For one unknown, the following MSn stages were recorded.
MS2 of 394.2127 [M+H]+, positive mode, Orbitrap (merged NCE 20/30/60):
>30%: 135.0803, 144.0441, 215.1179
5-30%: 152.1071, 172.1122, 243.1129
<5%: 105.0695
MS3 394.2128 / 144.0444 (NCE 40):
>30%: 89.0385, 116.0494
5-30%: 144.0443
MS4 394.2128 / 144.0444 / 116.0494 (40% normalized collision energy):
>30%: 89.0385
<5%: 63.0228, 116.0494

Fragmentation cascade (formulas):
C23H28N3O3+, minus C14H22N2O2 gives C9H6NO+, minus CO gives C8H6N+
FORMULA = C23H27N3O3
CLASS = Organic acids and derivatives / Carboxylic acids and derivatives
NAME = EiM08-08651
SMILES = COc1ccc(CCNC(=O)C(NC(=O)c2cc3ccccc3[nH]2)C(C)C)cc1
